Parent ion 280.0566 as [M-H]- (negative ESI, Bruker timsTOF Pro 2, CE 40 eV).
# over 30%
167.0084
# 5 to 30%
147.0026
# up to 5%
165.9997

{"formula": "C12H12FN3O2S", "fragments": "167.0084 C7H4FN2S-; 147.0026 C7H3N2S-", "rdbe": "8", "smiles": "CC(=O)NCCC(=O)Nc1nc2ccc(F)cc2s1"}
